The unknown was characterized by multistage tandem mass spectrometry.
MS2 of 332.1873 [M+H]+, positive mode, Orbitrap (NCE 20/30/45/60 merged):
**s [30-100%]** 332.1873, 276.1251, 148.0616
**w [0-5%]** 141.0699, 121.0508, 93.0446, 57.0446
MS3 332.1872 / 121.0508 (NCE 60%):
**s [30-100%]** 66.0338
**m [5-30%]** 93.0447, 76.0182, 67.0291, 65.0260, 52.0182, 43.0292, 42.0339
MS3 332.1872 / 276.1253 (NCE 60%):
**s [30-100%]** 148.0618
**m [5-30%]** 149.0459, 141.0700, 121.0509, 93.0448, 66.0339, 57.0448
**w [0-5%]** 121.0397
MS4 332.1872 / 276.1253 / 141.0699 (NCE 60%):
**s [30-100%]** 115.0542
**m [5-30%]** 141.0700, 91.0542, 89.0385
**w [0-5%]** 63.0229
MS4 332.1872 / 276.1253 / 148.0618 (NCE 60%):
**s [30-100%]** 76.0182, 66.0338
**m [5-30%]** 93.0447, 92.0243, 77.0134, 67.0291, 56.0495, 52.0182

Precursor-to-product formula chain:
C20H22N5+, minus C4H8 gives C16H14N5+, minus C5H5N5 gives C11H9+
C20H22N5+, minus C4H8 gives C16H14N5+, minus C10H8 gives C6H6N5+
1. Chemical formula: C20H21N5
2. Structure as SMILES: n1cnc(N)c2c(Cc3cccc4ccccc34)nn(C(C)(C)C)c12
